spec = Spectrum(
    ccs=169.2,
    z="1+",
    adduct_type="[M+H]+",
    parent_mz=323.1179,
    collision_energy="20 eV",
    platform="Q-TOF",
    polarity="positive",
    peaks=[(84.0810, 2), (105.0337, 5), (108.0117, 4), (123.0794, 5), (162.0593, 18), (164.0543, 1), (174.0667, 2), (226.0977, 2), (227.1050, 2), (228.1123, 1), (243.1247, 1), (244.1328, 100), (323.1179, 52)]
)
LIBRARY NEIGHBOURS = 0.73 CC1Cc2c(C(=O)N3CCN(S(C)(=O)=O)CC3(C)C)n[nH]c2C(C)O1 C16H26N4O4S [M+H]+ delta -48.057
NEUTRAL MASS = 322.1100
FORMULA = C14H18N4O3S
PRECURSOR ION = C14H19N4O3S+
FRAGMENTS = 244.1328 C13H16N4O+; 162.0593 C6H12NO2S+; 108.0117 C2H6NO2S+
GROUPS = sulfonamide, benzene ring, pyrrolidine
SMILES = CS(=O)(=O)N1CCCC1CNc1noc(-c2ccccc2)n1
